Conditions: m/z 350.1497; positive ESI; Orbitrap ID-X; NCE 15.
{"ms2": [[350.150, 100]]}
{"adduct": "[M+H]+", "neutral_mass": "349.1426", "formula": "C20H19N3O3", "precursor_ion": "C20H20N3O3+"}
